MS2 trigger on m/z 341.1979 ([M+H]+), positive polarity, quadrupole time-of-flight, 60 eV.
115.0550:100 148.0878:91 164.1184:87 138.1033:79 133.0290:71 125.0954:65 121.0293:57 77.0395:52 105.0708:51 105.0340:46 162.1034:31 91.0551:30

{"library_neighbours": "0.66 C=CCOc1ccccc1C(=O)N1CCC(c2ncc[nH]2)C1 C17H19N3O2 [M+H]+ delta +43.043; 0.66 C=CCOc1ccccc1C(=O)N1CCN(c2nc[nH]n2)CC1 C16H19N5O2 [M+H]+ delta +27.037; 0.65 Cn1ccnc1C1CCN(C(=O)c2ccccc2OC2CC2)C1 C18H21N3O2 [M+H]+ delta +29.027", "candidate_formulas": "C10H26FN8O2P (+1.7 ppm), C19H24N4O2 (+2.1 ppm), C15H29FO7 (+2.6 ppm), C14H24F4N4O (+5.9 ppm), C16H30F2O3S (+6.6 ppm); 39 CHNOPSFCl formulas within 10 ppm", "formula": "C19H24N4O2", "fragments": "164.1184 C9H14N3+; 148.0878 C8H10N3+; 115.0550 C9H7+", "smiles": "CC(C)c1nnc2n1CC(NC(=O)c1ccccc1OC1CC1)CC2"}
